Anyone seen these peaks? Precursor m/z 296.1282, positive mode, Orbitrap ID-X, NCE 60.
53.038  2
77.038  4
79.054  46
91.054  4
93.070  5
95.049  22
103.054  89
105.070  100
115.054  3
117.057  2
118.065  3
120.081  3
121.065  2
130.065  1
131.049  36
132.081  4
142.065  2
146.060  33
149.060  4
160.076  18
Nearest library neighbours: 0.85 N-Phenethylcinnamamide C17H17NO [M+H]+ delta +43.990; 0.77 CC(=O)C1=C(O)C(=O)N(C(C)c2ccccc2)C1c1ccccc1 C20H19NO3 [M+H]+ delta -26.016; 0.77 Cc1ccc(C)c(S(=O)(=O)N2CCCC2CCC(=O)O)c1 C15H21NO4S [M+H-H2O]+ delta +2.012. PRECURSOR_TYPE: [M+H]+. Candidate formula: C18H17NO3. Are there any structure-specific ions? 91.054 = benzyl/tropylium, 77.038 = phenyl. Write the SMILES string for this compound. O=C(O)c1ccc(CCNC(=O)C2Cc3ccccc32)cc1.
